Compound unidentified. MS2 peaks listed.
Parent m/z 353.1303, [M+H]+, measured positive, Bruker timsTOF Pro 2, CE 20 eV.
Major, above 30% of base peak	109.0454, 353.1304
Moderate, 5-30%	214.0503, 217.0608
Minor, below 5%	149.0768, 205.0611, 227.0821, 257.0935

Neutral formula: C20H17FN2O3
In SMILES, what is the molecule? C=CCN1C(=O)c2ccc(C(=O)N(C)Cc3ccccc3F)cc2C1=O
Putative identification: N-[(2-fluorophenyl)methyl]-N-methyl-1,3-dioxo-2-(prop-2-en-1-yl)-2,3-dihydro-1H-isoindole-5-carboxamide
